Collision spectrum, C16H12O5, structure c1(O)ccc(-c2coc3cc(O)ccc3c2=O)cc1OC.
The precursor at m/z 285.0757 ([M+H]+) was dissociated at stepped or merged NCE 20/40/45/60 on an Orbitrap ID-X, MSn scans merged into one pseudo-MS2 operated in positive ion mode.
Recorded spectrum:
strong (>30%): 213.055 225.055 [C14H9O3+] 253.049 [C15H9O4+] 285.076 [C16H13O5+]
medium (5-30%): 81.033 [C5H5O+] 89.038 [C7H5+] 134.036 [C8H6O2+] 137.023 197.060 214.062 269.045 [C15H9O5+] 270.052 [C15H10O5+]
